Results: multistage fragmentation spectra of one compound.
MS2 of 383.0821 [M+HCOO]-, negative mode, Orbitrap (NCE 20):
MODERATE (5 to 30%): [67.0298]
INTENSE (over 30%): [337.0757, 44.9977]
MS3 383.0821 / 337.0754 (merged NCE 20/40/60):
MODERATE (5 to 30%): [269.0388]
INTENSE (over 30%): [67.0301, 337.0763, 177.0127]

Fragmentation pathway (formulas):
C18H15N4O4S-, minus CH2O2 gives C17H13N4O2S-
{"formula": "C17H14N4O2S", "smiles": "O=C(NCC(c1ccco1)n1cccn1)c1ccc2ncsc2c1"}
